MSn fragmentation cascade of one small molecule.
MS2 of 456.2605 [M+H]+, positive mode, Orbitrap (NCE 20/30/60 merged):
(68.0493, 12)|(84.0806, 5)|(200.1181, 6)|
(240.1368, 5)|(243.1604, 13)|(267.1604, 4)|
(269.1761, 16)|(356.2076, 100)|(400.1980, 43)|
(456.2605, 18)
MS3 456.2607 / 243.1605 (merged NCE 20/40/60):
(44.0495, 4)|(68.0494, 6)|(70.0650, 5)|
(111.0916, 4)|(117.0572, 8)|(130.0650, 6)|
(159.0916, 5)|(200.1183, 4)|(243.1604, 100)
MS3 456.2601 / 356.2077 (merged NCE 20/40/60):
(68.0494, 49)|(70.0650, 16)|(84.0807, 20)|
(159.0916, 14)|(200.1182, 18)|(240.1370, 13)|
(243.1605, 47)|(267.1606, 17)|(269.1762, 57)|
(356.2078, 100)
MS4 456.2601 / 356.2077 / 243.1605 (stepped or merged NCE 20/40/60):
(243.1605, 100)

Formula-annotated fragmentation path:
C24H34N5O4+, minus C10H15NO4 gives C14H19N4+
C24H34N5O4+, minus C5H8O2 gives C19H26N5O2+, minus C5H7NO2 gives C14H19N4+
Identify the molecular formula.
C24H33N5O4
Please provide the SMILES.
Cc1cc(N2CCN(C3CC(C(=O)O)N(C(=O)OC(C)(C)C)C3)CC2)n(-c2ccccc2)n1
